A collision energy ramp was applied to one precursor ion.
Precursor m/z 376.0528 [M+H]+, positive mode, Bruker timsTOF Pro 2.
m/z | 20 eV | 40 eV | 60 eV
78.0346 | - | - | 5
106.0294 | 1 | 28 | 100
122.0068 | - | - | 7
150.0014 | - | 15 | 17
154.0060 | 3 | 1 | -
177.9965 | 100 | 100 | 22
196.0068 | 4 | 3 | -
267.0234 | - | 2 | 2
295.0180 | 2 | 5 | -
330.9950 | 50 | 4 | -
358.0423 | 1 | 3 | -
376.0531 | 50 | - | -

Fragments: 330.9950 C15H8ClN2O3S+; 177.9965 C8H4NO2S+; 150.0014 C7H4NOS+
Formula: C17H14ClN3O3S
Smiles: CN(C)C(=O)c1ccc(Cl)c(NC(=O)c2csc(-c3ccco3)n2)c1
Name: N-[2-chloro-5-(dimethylcarbamoyl)phenyl]-2-(furan-2-yl)-1,3-thiazole-4-carboxamide
